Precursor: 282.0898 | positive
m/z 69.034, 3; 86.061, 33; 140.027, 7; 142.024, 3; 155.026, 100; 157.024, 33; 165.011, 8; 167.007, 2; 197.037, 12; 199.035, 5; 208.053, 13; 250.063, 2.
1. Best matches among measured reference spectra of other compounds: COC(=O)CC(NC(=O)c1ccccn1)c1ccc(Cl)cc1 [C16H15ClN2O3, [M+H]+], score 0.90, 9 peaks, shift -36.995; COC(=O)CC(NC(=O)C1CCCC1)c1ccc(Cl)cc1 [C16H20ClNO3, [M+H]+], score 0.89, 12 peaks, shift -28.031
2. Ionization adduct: [M+H]+
3. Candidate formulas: C14H16ClNO3 (+2.3 ppm), C10H9F2N7O (-4.1 ppm), C8H17ClN5O2P (+6.0 ppm), C7H10F3N7O2 (-8.1 ppm), C7H12F5N3O3 (+9.4 ppm); 35 CHNOPSFCl formulas within 10 ppm
4. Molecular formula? C14H16ClNO3
5. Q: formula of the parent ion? C14H17ClNO3+
6. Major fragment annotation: 208.053 C11H11ClNO+, 197.037 C10H10ClO2+, 165.011 C9H6ClO+, 155.026 C8H8ClO+, 86.061 C4H8NO+
7. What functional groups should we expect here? ester, amide, methoxy, benzene ring, aryl chloride
8. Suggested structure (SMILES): COC(=O)CC(NC(=O)C1CC1)c1ccc(Cl)cc1
9. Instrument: Bruker timsTOF Pro 2
10. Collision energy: 20 eV
11. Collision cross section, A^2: 165.2
